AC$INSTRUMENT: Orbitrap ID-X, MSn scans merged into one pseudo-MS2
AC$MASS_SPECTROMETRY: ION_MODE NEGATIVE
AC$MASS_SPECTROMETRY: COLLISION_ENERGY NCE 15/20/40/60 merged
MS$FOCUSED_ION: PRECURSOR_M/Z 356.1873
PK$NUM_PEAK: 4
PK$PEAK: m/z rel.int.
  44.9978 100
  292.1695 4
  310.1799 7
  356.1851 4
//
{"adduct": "[M+HCOO]-", "neutral_mass": "311.1885", "formula": "C20H25NO2", "groups": "ketone; alcohol; nitrile; steroid-type tetracycle", "smiles": "CC12CCC3=C4CCC(=O)C=C4CCC3C1CCC2(O)CC#N", "name": "Dienogest"}
